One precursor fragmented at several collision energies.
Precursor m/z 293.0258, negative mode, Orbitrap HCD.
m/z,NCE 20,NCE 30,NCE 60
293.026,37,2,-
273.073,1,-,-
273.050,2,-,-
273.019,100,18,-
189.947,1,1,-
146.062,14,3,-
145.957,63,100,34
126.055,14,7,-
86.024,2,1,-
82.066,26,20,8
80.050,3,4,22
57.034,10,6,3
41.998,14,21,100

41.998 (CNO-) becomes the base peak at high energy, while 273.019 (C11H11Cl2N2O2-) holds that role at low energy.
Adduct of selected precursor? [M-H]-. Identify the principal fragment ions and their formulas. 273.019 C11H11Cl2N2O2-; 145.957 C5H2Cl2N-; 126.055 C6H8NO2-; 82.066 C5H8N-; 80.050 C5H6N-; 41.998 CNO-. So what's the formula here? C11H13Cl2FN2O2. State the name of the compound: (R)-4,6-DICHLORO-N-(2-FLUORO-3-HYDROXY-3-METHYLBUTYL)NICOTINAMIDE. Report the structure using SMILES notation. CC(C)(O)C(F)CNC(=O)c1cnc(Cl)cc1Cl.
